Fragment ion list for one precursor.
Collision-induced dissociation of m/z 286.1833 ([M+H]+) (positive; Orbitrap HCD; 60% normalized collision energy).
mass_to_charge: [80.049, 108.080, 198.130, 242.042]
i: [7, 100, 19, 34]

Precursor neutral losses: C4H8O2 (C4H8O2) to 198.130. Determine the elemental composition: C14H27NO3Si. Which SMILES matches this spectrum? CC(C)OC(=O)C12CCCN1CC(O[Si](C)(C)C)C2.
